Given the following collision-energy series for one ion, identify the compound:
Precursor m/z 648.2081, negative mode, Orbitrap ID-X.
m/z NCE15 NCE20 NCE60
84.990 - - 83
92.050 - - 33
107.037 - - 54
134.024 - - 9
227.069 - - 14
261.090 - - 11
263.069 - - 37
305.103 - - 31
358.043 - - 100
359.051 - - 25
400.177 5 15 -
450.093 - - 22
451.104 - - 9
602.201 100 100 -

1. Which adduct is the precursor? [M+HCOO]-
2. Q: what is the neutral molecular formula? C32H28F3N5O4
3. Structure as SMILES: CCOc1ccc(-n2c(C(C)N(Cc3cccnc3)C(=O)Cc3ccc(OC(F)(F)F)cc3)nc3ncccc3c2=O)cc1
